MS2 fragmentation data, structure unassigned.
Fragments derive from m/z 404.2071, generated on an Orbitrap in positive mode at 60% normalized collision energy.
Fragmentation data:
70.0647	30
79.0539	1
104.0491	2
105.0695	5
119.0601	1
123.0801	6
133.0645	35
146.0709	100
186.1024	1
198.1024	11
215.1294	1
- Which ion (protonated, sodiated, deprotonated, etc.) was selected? [M+H]+
- How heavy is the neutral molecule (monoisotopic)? 403.2008
- Which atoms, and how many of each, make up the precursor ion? C23H26N5O2+
- Peak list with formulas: 198.1024 C12H12N3+; 146.0709 C8H8N3+; 133.0645 C9H9O+; 105.0695 C8H9+; 70.0647 C4H8N+
- Note: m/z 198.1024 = C12H12N3+
- Which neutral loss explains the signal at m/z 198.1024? C11H14N2O2
- Notable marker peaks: 70.0647 = pyrrolinium (proline/pyrrolidine immonium)
- Proposed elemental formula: C23H25N5O2
- Double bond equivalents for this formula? 14
- Functional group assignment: amide, benzene ring, pyrrolidine
- SMILES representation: Cc1cc(C)cc(C(=O)NCC(=O)N2CCCC2c2nc(-c3ccccc3)n[nH]2)c1
- Common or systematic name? 3,5-dimethyl-N-{2-oxo-2-[2-(3-phenyl-1H-1,2,4-triazol-5-yl)pyrrolidin-1-yl]ethyl}benzamide
